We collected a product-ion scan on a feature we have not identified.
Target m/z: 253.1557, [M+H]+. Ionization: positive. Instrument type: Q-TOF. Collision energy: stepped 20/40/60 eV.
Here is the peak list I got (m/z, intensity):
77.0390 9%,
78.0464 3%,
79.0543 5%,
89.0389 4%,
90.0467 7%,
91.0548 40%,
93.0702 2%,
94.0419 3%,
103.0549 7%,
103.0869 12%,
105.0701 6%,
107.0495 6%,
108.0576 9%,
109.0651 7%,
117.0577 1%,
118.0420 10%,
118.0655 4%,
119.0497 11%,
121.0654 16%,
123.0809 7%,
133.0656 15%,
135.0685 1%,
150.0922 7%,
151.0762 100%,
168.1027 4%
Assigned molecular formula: C13H20N2O3. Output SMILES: COc1cccc(C(CO)NC(=O)NC(C)C)c1.
